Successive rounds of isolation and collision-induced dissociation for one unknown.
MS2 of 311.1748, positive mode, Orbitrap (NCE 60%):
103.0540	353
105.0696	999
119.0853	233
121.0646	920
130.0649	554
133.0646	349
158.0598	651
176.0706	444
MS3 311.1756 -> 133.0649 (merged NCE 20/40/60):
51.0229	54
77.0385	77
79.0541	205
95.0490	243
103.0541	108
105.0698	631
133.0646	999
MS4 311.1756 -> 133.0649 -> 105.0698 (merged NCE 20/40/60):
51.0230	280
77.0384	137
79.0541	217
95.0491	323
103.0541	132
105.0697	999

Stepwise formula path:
C19H23N2O2+ -(C10H14N2O)-> C9H9O+ -(CO)-> C8H9+
Q: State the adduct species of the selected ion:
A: [M+H]+
Q: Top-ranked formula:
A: C19H22N2O2
Q: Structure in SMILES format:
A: Cc1cccc(CCNC(=O)N2CCc3ccc(O)cc3C2)c1
